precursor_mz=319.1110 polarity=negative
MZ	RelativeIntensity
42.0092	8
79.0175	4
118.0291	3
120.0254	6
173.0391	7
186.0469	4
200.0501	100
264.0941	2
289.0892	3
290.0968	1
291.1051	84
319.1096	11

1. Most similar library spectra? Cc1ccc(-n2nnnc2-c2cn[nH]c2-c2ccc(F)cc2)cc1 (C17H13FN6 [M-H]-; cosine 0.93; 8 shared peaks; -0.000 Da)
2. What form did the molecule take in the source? [M-H]-
3. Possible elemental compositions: C9H23ClFN4O3P (+0.8 ppm), C19H16F4 (-1.7 ppm), C14H22F2N2S2 (-3.0 ppm), C16H20N2O3S (-3.7 ppm), C12H16N8OS (+4.7 ppm); 28 CHNOPSFCl formulas within 5 ppm
4. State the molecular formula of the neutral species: C16H20N2O3S
5. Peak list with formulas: 118.0291 C7H4NO-
6. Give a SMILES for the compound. O=C(NC1CCOCC1)N(Cc1ccoc1)Cc1cccs1
7. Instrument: Orbitrap ID-X, MSn scans merged into one pseudo-MS2
8. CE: merged NCE 20/30/40/60
